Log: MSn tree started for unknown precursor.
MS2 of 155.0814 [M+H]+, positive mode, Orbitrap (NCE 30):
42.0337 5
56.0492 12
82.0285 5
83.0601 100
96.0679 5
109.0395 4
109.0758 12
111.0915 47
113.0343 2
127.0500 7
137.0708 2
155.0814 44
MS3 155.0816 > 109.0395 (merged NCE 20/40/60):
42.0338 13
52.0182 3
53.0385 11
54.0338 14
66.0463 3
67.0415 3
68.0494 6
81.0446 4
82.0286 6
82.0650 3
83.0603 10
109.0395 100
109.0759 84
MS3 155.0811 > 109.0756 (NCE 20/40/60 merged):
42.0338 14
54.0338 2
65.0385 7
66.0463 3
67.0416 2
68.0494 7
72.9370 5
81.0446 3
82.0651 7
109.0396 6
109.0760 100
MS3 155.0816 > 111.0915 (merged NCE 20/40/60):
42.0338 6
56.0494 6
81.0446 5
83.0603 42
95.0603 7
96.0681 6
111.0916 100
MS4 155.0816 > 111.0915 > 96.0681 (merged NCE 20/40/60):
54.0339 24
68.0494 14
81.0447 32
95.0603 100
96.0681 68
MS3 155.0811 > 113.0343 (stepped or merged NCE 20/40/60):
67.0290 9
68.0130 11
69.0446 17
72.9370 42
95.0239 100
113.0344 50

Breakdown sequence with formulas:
C7H11N2O2+ -(C2H6O)-> C5H5N2O+
C7H11N2O2+ -(CH2O2)-> C6H9N2+
C7H11N2O2+ -(CO2)-> C6H11N2+ -(CH3)-> C5H8N2+
C7H11N2O2+ -(C3H6)-> C4H5N2O2+
Assigned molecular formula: C7H10N2O2
Output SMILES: CCc1nn(C)cc1C(=O)O
So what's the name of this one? 3-ethyl-1-methyl-1H-pyrazole-4-carboxylic acid
